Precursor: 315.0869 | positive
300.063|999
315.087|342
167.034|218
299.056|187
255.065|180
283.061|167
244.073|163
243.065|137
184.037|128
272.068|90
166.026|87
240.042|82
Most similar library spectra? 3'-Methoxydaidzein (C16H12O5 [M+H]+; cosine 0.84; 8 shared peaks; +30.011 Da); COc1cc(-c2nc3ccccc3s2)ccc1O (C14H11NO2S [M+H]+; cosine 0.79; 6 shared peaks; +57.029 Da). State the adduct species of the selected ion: [M+H]+. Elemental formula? C17H14O6. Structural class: O-methylated isoflavonoids. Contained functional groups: phenol, methoxy, benzene ring. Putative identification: Odoratin. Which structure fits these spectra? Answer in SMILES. c1cc(OC)c(O)cc1-c1coc2cc(O)c(OC)cc2c1=O. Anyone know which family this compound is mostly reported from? Fabaceae. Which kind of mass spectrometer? Orbitrap ID-X. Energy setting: NCE 45.
